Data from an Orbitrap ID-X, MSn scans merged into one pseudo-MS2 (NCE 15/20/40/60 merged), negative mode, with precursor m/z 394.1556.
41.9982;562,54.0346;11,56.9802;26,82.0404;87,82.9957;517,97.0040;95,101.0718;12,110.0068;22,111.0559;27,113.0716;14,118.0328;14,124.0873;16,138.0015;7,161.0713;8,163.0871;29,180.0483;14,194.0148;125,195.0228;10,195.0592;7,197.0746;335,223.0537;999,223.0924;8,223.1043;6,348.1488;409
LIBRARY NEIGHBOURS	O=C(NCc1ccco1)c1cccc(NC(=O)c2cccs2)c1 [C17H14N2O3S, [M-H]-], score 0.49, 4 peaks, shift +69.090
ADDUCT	[M+HCOO]-
FORMULA	C16H23N5O2S
FRAGMENTS	348.1488 C16H22N5O2S-, 223.0537 C10H11N2O2S-, 197.0746 C9H13N2OS-, 82.9957 C4H3S-, 41.9982 CNO-
NEUTRAL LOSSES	CH2O2 (formic acid from the adduct) to 348.1488
DIAGNOSTIC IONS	41.9982 = cyanate
SMILES	CCCn1nccc1NC(=O)NC(CC)C(=O)NCc1cccs1
